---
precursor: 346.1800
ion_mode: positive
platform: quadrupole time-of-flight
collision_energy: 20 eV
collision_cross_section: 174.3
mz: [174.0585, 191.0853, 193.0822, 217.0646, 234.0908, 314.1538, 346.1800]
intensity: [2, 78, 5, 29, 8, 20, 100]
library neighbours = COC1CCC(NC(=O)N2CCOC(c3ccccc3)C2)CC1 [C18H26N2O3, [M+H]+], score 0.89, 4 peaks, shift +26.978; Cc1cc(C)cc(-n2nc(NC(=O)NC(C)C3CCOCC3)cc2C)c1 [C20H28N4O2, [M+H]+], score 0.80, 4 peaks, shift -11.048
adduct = [M+H]+
candidate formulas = C15H27N3O4S (+1.4 ppm), C20H24FNO3 (-3.8 ppm), C16H28NO5P (+6.4 ppm), C15H30ClF2NOS (+6.5 ppm); 46 CHNOPSFCl formulas within 10 ppm
formula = C15H27N3O4S
precursor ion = C15H28N3O4S+
fragments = 314.1538 C14H24N3O3S+; 234.0908 C8H16N3O3S+; 217.0646 C8H13N2O3S+
name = 3-(1,1-dioxo-1lambda6,2-thiazolidin-2-yl)-N-{[1-(methoxymethyl)cyclobutyl]methyl}pyrrolidine-1-carboxamide
smiles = COCC1(CNC(=O)N2CCC(N3CCCS3(=O)=O)C2)CCC1
